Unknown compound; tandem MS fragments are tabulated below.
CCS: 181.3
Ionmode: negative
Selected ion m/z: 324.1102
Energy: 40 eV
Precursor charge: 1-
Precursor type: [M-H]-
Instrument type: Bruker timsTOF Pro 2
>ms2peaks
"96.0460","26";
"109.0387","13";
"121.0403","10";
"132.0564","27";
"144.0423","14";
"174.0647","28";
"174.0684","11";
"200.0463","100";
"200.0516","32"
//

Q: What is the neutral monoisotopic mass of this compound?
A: 325.1175
Q: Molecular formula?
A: C16H15N5O3
Q: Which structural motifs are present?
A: amide; benzene ring
Q: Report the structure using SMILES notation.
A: Cc1ccc(=O)n(Cc2nc(CC(=O)Nc3ccccc3)no2)n1
